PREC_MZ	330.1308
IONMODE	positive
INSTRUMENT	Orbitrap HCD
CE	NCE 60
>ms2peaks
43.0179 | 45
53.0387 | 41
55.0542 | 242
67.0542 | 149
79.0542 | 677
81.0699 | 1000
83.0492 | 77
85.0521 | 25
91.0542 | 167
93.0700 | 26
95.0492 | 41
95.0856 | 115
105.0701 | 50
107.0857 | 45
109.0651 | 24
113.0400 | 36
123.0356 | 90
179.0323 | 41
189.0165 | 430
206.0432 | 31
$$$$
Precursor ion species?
[M+H]+
How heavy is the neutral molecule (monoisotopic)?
329.1239
Proposed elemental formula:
C16H18F3NO3
Top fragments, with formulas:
189.0165 C8H4F3O2+, 95.0856 C7H11+, 91.0542 C7H7+, 83.0492 C5H7O+, 81.0699 C6H9+, 79.0542 C6H7+, 67.0542 C5H7+, 55.0542 C4H7+
Structure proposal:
N(C(=O)c1cccc(OC(F)(F)F)c1)C1CCC12CCOCC2
